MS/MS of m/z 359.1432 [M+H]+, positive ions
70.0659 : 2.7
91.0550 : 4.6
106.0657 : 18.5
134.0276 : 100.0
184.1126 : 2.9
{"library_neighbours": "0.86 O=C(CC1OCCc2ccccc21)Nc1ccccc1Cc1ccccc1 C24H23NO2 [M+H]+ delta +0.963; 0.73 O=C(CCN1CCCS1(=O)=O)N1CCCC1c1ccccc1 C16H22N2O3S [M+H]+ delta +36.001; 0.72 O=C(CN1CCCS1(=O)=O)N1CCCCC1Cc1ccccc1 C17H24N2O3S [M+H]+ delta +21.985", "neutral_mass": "358.1351", "formula": "C19H22N2O3S", "fragments": "134.0276 C4H8NO2S+, 106.0657 C7H8N+, 91.0550 C7H7+", "diagnostic_ions": "91.0550 = benzyl/tropylium", "smiles": "O=C(CCN1CCCS1(=O)=O)Nc1ccccc1Cc1ccccc1", "instrument": "Bruker timsTOF Pro 2", "collision_energy": "40 eV", "ccs": "181.9"}
